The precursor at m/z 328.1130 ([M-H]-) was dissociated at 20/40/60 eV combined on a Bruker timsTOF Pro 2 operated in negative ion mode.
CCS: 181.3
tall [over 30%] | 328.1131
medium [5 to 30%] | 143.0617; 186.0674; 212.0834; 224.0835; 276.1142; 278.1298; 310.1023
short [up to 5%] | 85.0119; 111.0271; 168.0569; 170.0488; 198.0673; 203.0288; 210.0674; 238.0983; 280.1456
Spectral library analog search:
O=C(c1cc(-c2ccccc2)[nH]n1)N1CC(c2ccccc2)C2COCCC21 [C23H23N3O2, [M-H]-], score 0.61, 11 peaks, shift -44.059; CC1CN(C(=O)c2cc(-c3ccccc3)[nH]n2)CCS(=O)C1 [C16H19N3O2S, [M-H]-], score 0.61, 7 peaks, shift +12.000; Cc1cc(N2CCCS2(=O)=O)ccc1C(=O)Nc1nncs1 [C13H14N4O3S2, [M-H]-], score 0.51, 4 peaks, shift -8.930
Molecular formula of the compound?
C17H19N3O2S
Ion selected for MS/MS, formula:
C17H18N3O2S-
Best-matching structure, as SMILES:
O=C(c1cc(-c2ccccc2)[nH]n1)N1CCC2CCC(C1)S2=O
What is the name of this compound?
3-(5-phenyl-1H-pyrazole-3-carbonyl)-9lambda4-thia-3-azabicyclo[4.2.1]nonan-9-one
